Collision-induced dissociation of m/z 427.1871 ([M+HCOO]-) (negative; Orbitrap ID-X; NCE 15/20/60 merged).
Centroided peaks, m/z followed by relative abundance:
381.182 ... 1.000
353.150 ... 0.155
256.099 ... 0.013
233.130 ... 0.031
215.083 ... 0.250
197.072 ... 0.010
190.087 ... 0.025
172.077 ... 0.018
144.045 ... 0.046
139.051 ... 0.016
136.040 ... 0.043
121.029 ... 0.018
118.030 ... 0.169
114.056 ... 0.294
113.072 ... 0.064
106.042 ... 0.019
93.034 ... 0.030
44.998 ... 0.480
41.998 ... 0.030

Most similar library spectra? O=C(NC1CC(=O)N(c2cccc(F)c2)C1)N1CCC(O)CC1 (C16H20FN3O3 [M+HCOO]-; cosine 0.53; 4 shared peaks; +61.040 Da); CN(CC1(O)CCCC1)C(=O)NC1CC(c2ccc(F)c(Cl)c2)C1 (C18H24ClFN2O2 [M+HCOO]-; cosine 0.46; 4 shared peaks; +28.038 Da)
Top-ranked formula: C22H26N2O4
Calculated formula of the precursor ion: C23H27N2O6-
What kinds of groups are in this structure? amide; phenol; benzene ring; pyrrolidine
Any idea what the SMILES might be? CCOc1ccccc1C(=O)N1CCCC1C(=O)NCCc1ccc(O)cc1
